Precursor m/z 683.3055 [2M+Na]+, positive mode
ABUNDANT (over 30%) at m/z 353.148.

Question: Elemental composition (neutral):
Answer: C18H22N2O4
Question: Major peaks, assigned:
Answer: 353.148 C18H22N2NaO4+
Question: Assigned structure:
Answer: O=C(O)C1CCN(C(=O)CCCN2C(=O)CCc3ccccc32)C1
Question: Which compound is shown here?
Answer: 1-[4-(2-oxo-1,2,3,4-tetrahydroquinolin-1-yl)butanoyl]pyrrolidine-3-carboxylic acid
Question: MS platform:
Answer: Bruker timsTOF Pro 2
Question: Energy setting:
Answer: stepped 20/40/60 eV
Question: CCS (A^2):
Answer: 259.5
